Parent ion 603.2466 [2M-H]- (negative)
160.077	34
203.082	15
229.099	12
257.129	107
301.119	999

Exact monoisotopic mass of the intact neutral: 302.1267. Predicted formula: C16H18N2O4. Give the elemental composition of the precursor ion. C32H35N4O8-. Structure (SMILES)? O=C(NC1CC(C(=O)O)C1)c1ccc(N2CCCC2=O)cc1. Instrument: Bruker timsTOF Pro 2. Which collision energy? stepped 20/40/60 eV. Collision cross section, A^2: 240.7.
